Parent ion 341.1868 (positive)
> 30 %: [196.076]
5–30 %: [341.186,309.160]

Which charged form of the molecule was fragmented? [M+H]+
What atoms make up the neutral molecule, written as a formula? C20H24N2O3
Give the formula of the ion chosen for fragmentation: C20H25N2O3+
Major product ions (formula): 309.160 C19H21N2O2+; 196.076 C13H10NO+
What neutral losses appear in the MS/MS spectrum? CH4O (methanol) to 309.160
Candidate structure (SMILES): O(C)CC1CC(OC)CN1C(=O)c1cccc(-c2ccccn2)c1C
Instrument: Bruker timsTOF Pro 2
CE: 20 eV
Collision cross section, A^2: 181.9
